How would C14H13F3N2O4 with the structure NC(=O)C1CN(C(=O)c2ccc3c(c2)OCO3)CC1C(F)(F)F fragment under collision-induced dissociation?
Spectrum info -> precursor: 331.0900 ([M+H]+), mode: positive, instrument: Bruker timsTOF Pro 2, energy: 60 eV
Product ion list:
65.0392 (11), 121.0289 (100, C7H5O2+), 149.0240 (75)
Ion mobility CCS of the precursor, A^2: 166.8
